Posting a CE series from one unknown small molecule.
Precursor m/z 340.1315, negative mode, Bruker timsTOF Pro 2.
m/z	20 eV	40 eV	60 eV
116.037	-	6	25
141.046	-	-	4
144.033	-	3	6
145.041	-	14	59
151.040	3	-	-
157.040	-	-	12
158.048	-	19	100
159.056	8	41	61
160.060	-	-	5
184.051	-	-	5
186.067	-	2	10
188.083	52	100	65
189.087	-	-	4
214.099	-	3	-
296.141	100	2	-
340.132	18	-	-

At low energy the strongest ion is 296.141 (C17H18N3O2-), but at high energy 158.048 (C9H6N2O-) outgrows it.
Q: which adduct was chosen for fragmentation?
[M-H]-
Neutral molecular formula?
C18H19N3O4
Proposed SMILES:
Cc1cc(C(C)N(C)Cc2nc3ccccc3c(=O)[nH]2)oc1C(=O)O
